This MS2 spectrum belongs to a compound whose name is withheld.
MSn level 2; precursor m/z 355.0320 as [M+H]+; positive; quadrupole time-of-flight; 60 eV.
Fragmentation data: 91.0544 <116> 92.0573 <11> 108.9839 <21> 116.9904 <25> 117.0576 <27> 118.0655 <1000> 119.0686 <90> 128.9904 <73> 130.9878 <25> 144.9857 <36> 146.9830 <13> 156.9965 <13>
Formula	C15H12ClFN2O3S
Smiles	NC(=O)C1Cc2ccccc2N1S(=O)(=O)c1ccc(Cl)cc1F
Name	(2S)-1-(4-chloro-2-fluorobenzenesulfonyl)-2,3-dihydro-1H-indole-2-carboxamide
